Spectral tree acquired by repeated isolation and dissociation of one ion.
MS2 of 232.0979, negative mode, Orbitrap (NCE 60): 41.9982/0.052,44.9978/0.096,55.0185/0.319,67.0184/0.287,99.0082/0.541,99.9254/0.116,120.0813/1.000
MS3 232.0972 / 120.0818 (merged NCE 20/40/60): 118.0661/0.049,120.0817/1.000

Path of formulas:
C13H14NO3-, minus C5H4O3 gives C8H10N-
{"adduct": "[M-H]-", "formula": "C13H15NO3", "smiles": "Cc1ccc(N2CC(C(=O)O)CC2=O)cc1C"}
